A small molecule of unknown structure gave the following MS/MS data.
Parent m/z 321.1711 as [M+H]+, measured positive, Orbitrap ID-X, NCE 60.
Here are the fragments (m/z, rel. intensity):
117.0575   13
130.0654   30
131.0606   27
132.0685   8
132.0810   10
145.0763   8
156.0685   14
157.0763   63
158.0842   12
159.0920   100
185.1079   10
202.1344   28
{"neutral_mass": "320.1637", "precursor_ion": "C19H21N4O+", "fragments": "202.1344 C12H16N3+; 159.0920 C10H11N2+; 158.0842 C10H10N2+; 157.0763 C10H9N2+; 156.0685 C10H8N2+; 131.0606 C8H7N2+; 130.0654 C9H8N+; 117.0575 C8H7N+", "formula": "C19H20N4O", "groups": "aniline nitrogen, urea, benzene ring, indole, piperazine", "name": "iGOT1-01", "smiles": "O=C(Nc1ccccc1)N1CCN(c2cccc3[nH]ccc23)CC1"}
